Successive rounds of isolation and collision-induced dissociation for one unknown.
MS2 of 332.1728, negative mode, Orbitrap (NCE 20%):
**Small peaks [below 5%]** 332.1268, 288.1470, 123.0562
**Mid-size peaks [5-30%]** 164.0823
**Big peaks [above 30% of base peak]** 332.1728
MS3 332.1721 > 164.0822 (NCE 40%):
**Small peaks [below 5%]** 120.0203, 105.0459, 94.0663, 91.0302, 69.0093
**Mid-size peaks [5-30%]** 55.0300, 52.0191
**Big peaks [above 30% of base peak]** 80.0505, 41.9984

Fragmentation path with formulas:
C16H22N5O3- -(C8H12N2O2)-> C8H10N3O-
{"adduct": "[M-H]-", "formula": "C16H23N5O3", "smiles": "CC1=NNC(=O)C1CCNC(=O)c1nn(C)c2c1CC(C)OC2C"}
